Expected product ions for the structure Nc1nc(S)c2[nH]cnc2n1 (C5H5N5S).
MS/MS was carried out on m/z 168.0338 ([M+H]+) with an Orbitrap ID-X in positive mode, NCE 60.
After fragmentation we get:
    43.0289 38
    44.9792 16
    55.0289 15
    71.9899 15
    80.0240 18
    81.9743 50
    83.9900 35
    92.0241 32
    99.0009 30
    107.0350 100
    108.9853 65
    126.0119 63
    134.0461 56
    151.0073 93
